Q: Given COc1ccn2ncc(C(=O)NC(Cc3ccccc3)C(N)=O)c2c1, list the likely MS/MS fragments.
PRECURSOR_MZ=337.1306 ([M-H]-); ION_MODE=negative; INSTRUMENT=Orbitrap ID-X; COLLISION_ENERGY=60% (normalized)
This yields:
-----
> 41.9979 0.25,
> 104.0372 0.13,
> 132.0320 1.00,
> 147.0554 0.07
-----
